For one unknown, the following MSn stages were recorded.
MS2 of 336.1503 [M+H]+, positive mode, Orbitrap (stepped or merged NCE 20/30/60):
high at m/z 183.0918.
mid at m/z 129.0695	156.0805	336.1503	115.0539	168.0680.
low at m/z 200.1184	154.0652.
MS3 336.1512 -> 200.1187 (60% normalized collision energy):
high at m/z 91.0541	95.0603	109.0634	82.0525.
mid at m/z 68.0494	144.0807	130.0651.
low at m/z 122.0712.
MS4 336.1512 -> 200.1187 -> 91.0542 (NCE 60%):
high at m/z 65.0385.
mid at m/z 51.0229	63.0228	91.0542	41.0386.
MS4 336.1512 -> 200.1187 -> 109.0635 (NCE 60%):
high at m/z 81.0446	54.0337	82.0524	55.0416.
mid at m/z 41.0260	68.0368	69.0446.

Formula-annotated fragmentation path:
C20H19FN3O+ -(C8H5FO)-> C12H14N3+ -(C5H7N3)-> C7H7+
C20H19FN3O+ -(C8H5FO)-> C12H14N3+ -(C7H7)-> C5H7N3+
formula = C20H18FN3O
smiles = O=C(Cc1ccccc1F)N1CCc2[nH]cnc2C1c1ccccc1
name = 2-(2-FLUOROPHENYL)-1-{4-PHENYL-1H,4H,5H,6H,7H-IMIDAZO[4,5-C]PYRIDIN-5-YL}ETHAN-1-ONE
